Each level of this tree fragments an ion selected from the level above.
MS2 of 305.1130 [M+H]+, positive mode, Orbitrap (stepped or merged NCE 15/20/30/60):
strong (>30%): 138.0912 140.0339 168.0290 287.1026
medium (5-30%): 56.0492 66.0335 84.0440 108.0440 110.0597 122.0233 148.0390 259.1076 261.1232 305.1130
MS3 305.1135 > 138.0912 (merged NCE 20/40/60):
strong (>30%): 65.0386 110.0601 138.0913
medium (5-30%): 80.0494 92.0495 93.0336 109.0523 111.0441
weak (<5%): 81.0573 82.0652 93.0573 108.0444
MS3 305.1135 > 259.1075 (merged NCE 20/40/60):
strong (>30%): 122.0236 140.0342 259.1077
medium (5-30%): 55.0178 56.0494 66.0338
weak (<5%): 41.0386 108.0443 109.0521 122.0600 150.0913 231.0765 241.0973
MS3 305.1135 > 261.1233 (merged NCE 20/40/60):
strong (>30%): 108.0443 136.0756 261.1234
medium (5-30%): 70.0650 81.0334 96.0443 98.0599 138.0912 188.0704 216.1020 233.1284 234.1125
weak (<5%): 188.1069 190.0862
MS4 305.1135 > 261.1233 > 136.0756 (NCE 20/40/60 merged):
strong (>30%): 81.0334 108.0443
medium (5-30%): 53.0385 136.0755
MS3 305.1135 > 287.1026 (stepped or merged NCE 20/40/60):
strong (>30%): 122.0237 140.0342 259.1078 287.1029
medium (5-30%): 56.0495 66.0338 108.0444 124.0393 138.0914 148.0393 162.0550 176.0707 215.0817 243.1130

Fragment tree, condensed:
C15H17N2O5+ -(C7H5NO4)-> C8H12NO+
C15H17N2O5+ -(CH2O2)-> C14H15N2O3+
C15H17N2O5+ -(CO2)-> C14H17N2O3+ -(C6H7NO2)-> C8H10NO+
C15H17N2O5+ -(H2O)-> C15H15N2O4+
formula: C15H16N2O5
smiles: CCOc1ccc(NC(=O)CCc2ocnc2C(=O)O)cc1
